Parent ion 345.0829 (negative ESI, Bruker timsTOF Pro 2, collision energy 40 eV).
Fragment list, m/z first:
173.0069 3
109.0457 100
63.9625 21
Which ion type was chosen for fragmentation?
[M-H]-
Composition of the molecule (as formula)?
C16H15FN4O2S
Assign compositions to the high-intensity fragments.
109.0457 C7H6F-; 63.9625 O2S-
Fragment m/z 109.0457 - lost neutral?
C9H8N4O2S
Assigned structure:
O=S(=O)(Cc1cccc(F)c1)NCc1ccc(-n2cccn2)nc1
Which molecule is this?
1-(3-fluorophenyl)-N-{[6-(1H-pyrazol-1-yl)pyridin-3-yl]methyl}methanesulfonamide
